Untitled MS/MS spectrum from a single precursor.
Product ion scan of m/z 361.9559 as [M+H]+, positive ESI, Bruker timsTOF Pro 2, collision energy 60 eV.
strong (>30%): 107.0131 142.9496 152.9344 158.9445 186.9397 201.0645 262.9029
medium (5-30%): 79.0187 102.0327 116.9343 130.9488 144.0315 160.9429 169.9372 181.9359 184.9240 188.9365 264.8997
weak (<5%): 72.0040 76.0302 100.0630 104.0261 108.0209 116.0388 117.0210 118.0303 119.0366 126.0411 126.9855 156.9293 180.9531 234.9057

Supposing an [M+H]+ ion, M works out to 361.9559 - 1.0073 = 360.9486 Da.
Elemental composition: C9H8BrN5O4S, +1.6 ppm, RDBE 8.
With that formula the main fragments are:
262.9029 C7H4BrO4S+, loss of C2H5N5
234.9057 C6H4BrO3S+, loss of C3H5N5O
152.9344 C6H2Br+, loss of C3H7N5O4S
100.0630 C2H6N5+, loss of C7H3BrO4S
76.0302 C6H4+, loss of C3H5BrN5O4S
Structural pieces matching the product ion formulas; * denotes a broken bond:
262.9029 *S(=O)(=O)c1ccc(Br)c(C(=O)O)c1
152.9344 *c1ccc(Br)c(*)c1
100.0630 *Nc1nnn(C)n1
In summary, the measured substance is Cn1nnc(NS(=O)(=O)c2ccc(Br)c(C(=O)O)c2)n1, of composition C9H8BrN5O4S.
